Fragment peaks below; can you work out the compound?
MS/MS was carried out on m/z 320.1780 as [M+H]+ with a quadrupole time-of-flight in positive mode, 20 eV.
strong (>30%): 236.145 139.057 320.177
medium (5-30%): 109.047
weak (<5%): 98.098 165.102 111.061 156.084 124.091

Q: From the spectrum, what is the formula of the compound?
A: C17H22FN3O2
Q: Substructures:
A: methoxy, secondary amine, benzene ring, aryl fluoride
Q: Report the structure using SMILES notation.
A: COc1ccc(F)cc1CNC1(c2noc(C)n2)CCCCC1
